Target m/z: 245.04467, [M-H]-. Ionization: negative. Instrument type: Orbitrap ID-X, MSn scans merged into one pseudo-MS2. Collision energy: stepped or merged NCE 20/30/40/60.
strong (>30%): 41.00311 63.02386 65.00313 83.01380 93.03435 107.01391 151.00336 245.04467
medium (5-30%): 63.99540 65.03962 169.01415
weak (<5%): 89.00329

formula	C13H10O5
fragments	151.00336 C7H3O4-; 107.01391 C6H3O2-; 93.03435 C6H5O-; 89.00329 C6HO-; 65.03962 C5H5-; 63.02386 C5H3-
groups	ketone; phenol; benzene ring
smiles	O=C(c1ccc(O)cc1)c1c(O)cc(O)cc1O
name	iriflophenone
main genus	Iris
